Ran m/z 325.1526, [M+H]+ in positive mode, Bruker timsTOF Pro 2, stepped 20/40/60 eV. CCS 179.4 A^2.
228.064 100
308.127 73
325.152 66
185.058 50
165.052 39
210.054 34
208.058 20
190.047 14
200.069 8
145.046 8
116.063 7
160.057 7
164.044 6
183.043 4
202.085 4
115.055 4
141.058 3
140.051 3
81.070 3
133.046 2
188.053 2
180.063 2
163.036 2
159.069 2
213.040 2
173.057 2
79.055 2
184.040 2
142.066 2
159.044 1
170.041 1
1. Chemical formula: C17H19F3N2O
2. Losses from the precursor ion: H3N (ammonia) to 308.127
3. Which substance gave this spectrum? rac-(1R,2R,4S,5S)-4-[6-(trifluoromethyl)-1,2,3,4-tetrahydroisoquinoline-2-carbonyl]bicyclo[3.1.0]hexan-2-amine
4. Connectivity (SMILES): NC1CC(C(=O)N2CCc3cc(C(F)(F)F)ccc3C2)C2CC12
